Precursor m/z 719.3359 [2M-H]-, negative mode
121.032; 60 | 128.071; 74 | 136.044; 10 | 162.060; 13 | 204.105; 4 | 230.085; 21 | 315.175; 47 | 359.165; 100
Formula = C16H28N2O5S
Smiles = CCCCS(=O)(=O)N1CCC(C(=O)N2CCCCC2C(=O)O)CC1
Instrument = Bruker timsTOF Pro 2
Collision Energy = 60 eV
Ccs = 273.3
